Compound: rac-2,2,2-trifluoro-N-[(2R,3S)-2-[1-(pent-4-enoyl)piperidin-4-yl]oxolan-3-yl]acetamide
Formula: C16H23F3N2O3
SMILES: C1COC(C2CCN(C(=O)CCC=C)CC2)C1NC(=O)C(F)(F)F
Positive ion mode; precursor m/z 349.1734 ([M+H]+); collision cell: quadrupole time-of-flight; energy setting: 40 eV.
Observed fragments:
strong (>30%): 267.1319 [C11H18F3N2O2+]
medium (5-30%): 110.0969 [C7H12N+] 182.0428 [C6H7F3NO2+] 140.0323 [C4H5F3NO+]
weak (<5%): 154.1230 [C9H16NO+] 349.1742 [C16H24F3N2O3+] 249.1221 [C11H16F3N2O+] 164.0325 [C6H5F3NO+] 136.1125 [C9H14N+] 107.0860 [C8H11+]
CCS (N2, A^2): 173.7
